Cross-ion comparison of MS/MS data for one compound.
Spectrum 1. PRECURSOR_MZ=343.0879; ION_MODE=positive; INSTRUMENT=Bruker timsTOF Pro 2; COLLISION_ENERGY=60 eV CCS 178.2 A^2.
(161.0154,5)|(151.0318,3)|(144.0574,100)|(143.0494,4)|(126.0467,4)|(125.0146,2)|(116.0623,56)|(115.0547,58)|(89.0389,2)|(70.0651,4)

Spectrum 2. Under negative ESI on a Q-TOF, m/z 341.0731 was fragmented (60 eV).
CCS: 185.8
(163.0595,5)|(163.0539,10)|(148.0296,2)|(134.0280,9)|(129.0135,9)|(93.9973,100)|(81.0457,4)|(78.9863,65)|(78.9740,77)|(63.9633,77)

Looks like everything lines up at 342.0806 from 343.0879 as [M+H]+; 342.0804 from 341.0731 as [M-H]- neutral.
FORMULA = C15H19ClN2O3S
FRAGMENTS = from the [M+H]+ precursor, 161.0154 C10H6Cl+, 126.0467 C10H6+, 116.0623 C9H8+, 115.0547 C9H7+, 70.0651 C4H8N+
SMILES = CS(=O)(=O)NC1CCN(C(=O)C2CC2c2ccc(Cl)cc2)C1
